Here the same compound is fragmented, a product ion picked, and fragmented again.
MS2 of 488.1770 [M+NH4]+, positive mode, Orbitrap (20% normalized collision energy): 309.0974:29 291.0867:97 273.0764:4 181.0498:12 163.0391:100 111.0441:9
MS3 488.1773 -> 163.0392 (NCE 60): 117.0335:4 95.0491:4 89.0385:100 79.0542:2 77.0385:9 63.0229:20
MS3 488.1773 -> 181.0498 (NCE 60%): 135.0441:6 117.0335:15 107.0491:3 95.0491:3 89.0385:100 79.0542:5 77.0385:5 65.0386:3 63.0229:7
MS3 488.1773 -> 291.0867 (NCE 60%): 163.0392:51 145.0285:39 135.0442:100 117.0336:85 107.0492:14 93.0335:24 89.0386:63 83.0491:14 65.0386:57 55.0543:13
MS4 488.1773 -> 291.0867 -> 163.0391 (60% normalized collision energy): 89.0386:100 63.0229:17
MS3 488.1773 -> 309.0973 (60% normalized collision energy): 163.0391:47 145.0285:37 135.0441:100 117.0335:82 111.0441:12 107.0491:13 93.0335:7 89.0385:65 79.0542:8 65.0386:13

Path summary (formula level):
C21H30NO12+ -(C12H23NO9)-> C9H7O3+
C21H30NO12+ -(C12H21NO8)-> C9H9O4+
C21H30NO12+ -(C6H15NO6)-> C15H15O6+ -(C6H8O3)-> C9H7O3+
C21H30NO12+ -(C6H13NO5)-> C15H17O7+
Question: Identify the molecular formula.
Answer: C21H26O12
Question: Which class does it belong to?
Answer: Hydroxycinnamic acids and derivatives
Question: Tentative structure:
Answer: O=C(C=Cc1ccc(O)c(O)c1)OC1C(O)C=CC(OC2OC(CO)C(O)C(O)C2O)C1O
